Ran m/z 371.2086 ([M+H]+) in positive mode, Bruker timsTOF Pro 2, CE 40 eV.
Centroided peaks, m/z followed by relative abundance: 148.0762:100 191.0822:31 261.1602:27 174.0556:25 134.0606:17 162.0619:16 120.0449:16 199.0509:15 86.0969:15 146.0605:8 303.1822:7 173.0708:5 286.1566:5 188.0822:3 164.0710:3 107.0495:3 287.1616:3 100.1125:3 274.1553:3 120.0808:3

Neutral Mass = 370.2005
Precursor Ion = C20H27N4O3+
Fragments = 261.1602 C15H21N2O2+; 191.0822 C10H11N2O2+; 148.0762 C9H10NO+
Formula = C20H26N4O3
Rdbe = 10
Groups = amide, aniline nitrogen, benzene ring
Name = 4-[(5-cyclopropyl-1,2,4-oxadiazol-3-yl)methyl]-N-(pentan-3-yl)-3,4-dihydro-2H-1,4-benzoxazine-2-carboxamide
Smiles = CCC(CC)NC(=O)C1CN(Cc2noc(C3CC3)n2)c2ccccc2O1
